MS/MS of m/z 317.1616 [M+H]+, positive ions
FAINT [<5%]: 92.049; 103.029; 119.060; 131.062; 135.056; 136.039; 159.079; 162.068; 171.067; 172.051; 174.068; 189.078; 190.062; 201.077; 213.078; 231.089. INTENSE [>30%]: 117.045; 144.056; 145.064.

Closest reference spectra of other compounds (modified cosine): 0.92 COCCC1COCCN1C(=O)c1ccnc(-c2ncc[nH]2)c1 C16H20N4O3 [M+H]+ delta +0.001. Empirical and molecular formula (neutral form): C16H20N4O3. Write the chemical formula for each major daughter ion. 213.078 C11H9N4O+, 144.056 C8H6N3+, 117.045 C7H5N2+. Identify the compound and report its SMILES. COC1CN(C(=O)c2ccnc(-c3ncc[nH]3)c2)C(C)(CO)C1. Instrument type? Bruker timsTOF Pro 2. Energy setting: 60 eV. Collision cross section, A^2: 171.2.
